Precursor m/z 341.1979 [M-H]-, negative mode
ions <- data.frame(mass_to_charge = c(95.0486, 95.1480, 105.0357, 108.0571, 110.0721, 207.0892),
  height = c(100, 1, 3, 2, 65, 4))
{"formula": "C19H26N4O2", "fragments": "207.0892 C9H11N4O2-, 110.0721 C5H8N3-", "groups": "amide, benzene ring, pyrazole", "smiles": "CCC(NC(=O)C(=O)Nc1cc(C)nn1C)C(C)(C)c1ccccc1", "name": "N-(1,3-dimethyl-1H-pyrazol-5-yl)-N'-(2-methyl-2-phenylpentan-3-yl)ethanediamide", "instrument": "Bruker timsTOF Pro 2", "collision_energy": "60 eV", "ccs": "195.4"}
